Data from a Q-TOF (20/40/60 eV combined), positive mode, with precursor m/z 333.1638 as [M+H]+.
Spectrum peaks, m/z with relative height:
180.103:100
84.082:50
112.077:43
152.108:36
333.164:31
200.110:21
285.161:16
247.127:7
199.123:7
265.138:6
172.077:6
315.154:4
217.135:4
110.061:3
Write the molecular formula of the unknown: C18H24N2O2S
Structural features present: amide, thioether, benzene ring, piperidine
Structural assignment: CSCc1cccc(NC(=O)C2CCCN(C(=O)C3CC3)C2)c1
